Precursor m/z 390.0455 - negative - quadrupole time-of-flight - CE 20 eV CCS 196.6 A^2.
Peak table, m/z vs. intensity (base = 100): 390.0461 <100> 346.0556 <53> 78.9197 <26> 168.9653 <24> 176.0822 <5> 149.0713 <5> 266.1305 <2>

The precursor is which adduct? [M-H]-. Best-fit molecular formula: C17H18BrN3O3. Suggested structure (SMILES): COCc1ncc2c(n1)CCN(Cc1ccc(C(=O)O)cc1Br)C2.
